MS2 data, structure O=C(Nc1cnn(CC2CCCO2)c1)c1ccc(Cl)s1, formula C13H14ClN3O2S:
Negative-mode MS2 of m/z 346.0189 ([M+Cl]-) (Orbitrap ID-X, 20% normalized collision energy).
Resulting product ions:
strong (>30%): 310.042 [C13H13ClN3O2S-]
medium (5-30%): 116.957 [C4H2ClS-] 278.069
